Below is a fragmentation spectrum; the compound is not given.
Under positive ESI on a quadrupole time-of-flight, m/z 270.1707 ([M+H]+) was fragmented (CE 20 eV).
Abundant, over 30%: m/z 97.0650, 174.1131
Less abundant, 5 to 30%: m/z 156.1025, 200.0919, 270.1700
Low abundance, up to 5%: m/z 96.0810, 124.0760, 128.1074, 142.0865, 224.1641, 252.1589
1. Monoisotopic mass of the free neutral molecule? 269.1627
2. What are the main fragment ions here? 174.1131 C8H16NO3+; 156.1025 C8H14NO2+; 97.0650 C6H9O+
3. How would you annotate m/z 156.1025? C8H14NO2+
4. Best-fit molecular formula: C14H23NO4
5. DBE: 4
6. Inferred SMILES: COCC1(C(=O)O)CCN(C(=O)C2CC2(C)C)CC1
